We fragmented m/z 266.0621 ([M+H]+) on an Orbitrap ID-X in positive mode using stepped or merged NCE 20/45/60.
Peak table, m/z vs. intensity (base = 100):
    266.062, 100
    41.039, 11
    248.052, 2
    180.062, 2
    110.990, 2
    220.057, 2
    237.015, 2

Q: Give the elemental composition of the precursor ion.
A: C13H10F2NO3+
Q: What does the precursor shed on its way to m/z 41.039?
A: C10H5F2NO3
Q: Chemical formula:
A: C13H9F2NO3
Q: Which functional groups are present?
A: carboxylic acid; benzene ring; pyridine; aryl fluoride
Q: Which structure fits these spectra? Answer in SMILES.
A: O=C(O)c1cn(C2CC2)c2cc(F)c(F)cc2c1=O
